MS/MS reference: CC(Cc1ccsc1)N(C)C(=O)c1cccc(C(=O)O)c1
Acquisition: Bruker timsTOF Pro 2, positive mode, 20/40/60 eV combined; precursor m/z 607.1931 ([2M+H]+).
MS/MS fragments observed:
INTENSE (over 30%) at m/z 304.101 [C16H18NO3S+],180.066 [C9H10NO3+],149.024 [C8H5O3+],125.043 [C7H9S+].
MODERATE (5 to 30%) at m/z 206.083 [C11H12NO3+],97.011 [C5H5S+].
Collision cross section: 231.7
